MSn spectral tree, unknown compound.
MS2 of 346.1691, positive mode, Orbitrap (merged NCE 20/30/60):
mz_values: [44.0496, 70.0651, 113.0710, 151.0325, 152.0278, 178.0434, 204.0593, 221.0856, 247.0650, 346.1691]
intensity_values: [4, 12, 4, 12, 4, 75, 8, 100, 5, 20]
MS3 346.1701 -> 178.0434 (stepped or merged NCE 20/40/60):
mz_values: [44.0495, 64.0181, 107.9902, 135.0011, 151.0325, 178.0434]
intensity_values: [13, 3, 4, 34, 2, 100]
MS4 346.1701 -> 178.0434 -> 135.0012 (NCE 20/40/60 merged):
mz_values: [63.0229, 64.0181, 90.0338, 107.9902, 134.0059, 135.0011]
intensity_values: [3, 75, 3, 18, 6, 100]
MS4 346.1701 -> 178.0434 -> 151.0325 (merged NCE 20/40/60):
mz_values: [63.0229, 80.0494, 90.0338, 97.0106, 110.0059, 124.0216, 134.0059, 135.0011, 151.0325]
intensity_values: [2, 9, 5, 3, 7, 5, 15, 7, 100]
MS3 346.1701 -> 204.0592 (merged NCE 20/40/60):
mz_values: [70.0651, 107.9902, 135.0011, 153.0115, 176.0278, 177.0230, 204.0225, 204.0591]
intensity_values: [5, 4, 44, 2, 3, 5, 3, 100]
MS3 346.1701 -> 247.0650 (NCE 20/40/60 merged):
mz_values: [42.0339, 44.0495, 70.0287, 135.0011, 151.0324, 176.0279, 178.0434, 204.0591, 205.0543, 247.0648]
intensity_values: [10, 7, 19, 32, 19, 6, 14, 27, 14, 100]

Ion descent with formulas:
C17H24N5OS+ -(C9H16N2O)-> C8H8N3S+ -(C2H5N)-> C6H3N2S+
C17H24N5OS+ -(C9H16N2O)-> C8H8N3S+ -(CHN)-> C7H7N2S+
C17H24N5OS+ -(C7H14N2O)-> C10H10N3S+
C17H24N5OS+ -(C6H13N)-> C11H11N4OS+
ADDUCT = [M+H]+
FORMULA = C17H23N5OS
SMILES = c1cc2c(N3CCN(C(=O)NC4CCCCC4)CC3)ncnc2s1
